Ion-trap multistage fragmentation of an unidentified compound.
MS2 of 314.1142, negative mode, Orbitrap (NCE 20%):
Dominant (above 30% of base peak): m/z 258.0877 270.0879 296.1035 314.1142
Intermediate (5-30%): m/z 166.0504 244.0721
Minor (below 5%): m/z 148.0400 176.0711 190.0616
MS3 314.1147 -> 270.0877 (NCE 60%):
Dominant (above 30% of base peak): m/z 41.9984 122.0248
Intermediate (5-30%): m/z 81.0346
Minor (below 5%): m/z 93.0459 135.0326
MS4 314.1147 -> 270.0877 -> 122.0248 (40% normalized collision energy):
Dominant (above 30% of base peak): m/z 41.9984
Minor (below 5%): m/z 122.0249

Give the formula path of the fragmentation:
C16H16N3O4- -(C2H4O)-> C14H12N3O3- -(C8H8N2O)-> C6H4NO2-
ADDUCT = [M-H]-
FORMULA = C16H17N3O4
SMILES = CC(C(=O)Nc1ccncc1)N1C(=O)C2C3CCC(O3)C2C1=O
